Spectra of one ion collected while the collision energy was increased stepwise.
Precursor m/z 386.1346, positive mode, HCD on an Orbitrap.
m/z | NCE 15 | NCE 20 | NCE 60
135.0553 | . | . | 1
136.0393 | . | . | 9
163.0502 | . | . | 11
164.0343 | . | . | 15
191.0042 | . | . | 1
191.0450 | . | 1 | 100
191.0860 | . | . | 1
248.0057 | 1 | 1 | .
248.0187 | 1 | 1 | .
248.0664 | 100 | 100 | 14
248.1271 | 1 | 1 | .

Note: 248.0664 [C11H10N3O4+] is the top peak at low CE, replaced by 191.0450 [C9H7N2O3+] once the energy is high.
How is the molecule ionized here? [M+H]+
Assign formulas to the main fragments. 248.0664 C11H10N3O4+, 191.0450 C9H7N2O3+, 163.0502 C8H7N2O2+
Candidate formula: C19H19N3O6
SMILES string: COc1cccc(C2C3=C(COC3=O)Nc3c2c(=O)n(C)c(=O)n3C)c1OC
